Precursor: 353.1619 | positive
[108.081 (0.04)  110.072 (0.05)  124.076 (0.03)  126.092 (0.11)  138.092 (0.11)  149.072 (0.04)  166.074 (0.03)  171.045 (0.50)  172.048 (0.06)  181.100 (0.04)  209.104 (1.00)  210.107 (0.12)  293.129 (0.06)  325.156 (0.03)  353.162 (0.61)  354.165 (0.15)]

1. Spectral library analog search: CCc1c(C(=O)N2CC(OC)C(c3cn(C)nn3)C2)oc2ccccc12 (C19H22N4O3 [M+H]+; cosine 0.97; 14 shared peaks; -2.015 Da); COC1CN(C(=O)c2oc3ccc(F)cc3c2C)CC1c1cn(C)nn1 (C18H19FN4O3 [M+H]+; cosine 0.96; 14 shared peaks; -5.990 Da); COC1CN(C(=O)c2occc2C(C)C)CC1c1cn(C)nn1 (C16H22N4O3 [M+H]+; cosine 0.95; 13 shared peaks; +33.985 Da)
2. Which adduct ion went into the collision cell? [M+H]+
3. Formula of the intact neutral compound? C19H20N4O3
4. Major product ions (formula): 209.104 C9H13N4O2+; 171.045 C11H7O2+; 149.072 C8H9N2O+; 138.092 C8H12NO+; 124.076 C7H10NO+; 110.072 C5H8N3+
5. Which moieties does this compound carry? amide; methoxy; benzene ring; pyrrolidine; furan
6. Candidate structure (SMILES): C1(OC)CN(C(=O)c2occc2-c2ccccc2)CC1c1cn(C)nn1
7. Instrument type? Bruker timsTOF Pro 2
8. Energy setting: 20 eV
9. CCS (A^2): 182.9
